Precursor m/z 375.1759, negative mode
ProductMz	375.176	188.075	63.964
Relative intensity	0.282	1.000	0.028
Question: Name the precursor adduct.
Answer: [M-H]-
Question: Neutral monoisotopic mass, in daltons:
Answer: 376.1821
Question: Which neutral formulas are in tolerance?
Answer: C20H28N2O3S (+3.0 ppm), C23H24F4 (+4.7 ppm), C25H28OS (-7.7 ppm), C12H27F3N6O2S (-9.7 ppm); 76 CHNOPSFCl formulas within 10 ppm
Question: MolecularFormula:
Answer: C20H28N2O3S
Question: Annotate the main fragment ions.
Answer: 188.075 C8H14NO2S-
Question: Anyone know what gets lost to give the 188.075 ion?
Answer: C12H13NO
Question: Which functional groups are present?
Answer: sulfone, urea, benzene ring
Question: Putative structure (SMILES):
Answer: O=C(NC1CCc2ccccc2CC1)N1CCC2(CCC2)S(=O)(=O)CC1
Question: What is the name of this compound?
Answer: 5,5-dioxo-N-{6,7,8,9-tetrahydro-5H-benzo[7]annulen-7-yl}-5lambda6-thia-8-azaspiro[3.6]decane-8-carboxamide
Question: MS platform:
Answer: Bruker timsTOF Pro 2
Question: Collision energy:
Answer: 20/40/60 eV combined
Question: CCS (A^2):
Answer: 192.5
